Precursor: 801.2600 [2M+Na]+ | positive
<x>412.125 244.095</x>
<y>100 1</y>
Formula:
C20H18F3N3O2
What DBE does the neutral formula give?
12
Instrument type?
Bruker timsTOF Pro 2
Energy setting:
60 eV
CCS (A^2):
258.1
